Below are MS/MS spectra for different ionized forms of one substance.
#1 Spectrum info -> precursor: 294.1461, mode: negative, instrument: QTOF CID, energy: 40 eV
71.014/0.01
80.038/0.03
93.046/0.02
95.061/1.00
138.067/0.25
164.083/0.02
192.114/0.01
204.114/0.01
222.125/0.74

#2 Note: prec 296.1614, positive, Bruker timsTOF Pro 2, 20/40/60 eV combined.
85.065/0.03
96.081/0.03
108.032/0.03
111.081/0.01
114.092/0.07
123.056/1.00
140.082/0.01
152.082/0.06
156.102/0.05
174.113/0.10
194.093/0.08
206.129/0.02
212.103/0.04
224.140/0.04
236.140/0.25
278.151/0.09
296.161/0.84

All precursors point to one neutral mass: 295.1534 from 294.1461 as [M-H]-, 295.1541 from 296.1614 as [M+H]+.
Formula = C14H21N3O4
Fragments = from the [M-H]- precursor, 222.125 C11H16N3O2-; 138.067 C6H8N3O-; 95.061 C5H7N2-
Name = 3-[1-(5-ethyl-1H-pyrazol-3-yl)-N-[(oxolan-2-yl)methyl]formamido]propanoic acid
Smiles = CCc1cc(C(=O)N(CCC(=O)O)CC2CCCO2)n[nH]1
